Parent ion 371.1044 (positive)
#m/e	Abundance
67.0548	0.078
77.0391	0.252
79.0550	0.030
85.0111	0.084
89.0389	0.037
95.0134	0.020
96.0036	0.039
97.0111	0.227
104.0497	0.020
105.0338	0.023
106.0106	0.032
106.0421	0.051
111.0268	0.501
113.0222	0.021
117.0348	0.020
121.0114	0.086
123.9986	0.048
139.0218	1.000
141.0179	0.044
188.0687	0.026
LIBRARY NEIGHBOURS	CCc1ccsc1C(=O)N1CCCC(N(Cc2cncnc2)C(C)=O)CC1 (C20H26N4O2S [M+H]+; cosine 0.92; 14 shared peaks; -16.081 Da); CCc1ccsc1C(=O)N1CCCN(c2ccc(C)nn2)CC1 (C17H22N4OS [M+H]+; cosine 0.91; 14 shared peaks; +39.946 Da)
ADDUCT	[M+H]+
NEUTRAL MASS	370.0963
FORMULA	C17H17F3N2O2S
DIAGNOSTIC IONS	105.0338 = benzoyl; 77.0391 = phenyl
SMILES	CCc1ccsc1C(=O)Nc1cc(C(=O)NCC(F)(F)F)ccc1C
NAME	3-ethyl-N-{2-methyl-5-[(2,2,2-trifluoroethyl)carbamoyl]phenyl}thiophene-2-carboxamide
INSTRUMENT	Bruker timsTOF Pro 2
COLLISION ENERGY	60 eV
CCS	189.9
